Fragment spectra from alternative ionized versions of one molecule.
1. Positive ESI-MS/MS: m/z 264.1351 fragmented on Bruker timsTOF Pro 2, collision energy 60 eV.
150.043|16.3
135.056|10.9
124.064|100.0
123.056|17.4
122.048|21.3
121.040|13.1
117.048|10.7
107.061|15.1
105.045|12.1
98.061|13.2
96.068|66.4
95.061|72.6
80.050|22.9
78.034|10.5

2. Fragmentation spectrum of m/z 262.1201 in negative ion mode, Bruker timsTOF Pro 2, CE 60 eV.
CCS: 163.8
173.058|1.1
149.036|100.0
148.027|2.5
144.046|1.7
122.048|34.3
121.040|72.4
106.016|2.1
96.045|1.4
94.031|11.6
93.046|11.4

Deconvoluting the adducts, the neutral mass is 263.1278 from 264.1351 as [M+H]+, 263.1274 from 262.1201 as [M-H]-.
1. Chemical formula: C13H17N3O3
2. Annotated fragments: from the [M-H]- precursor, 149.036 C7H5N2O2-; 122.048 C6H6N2O-; 121.040 C6H5N2O-; 94.031 C5H4NO-; 93.046 C5H5N2-
3. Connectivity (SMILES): COc1ccc(NC(=O)C2CCCC(=O)N2)c(C)n1
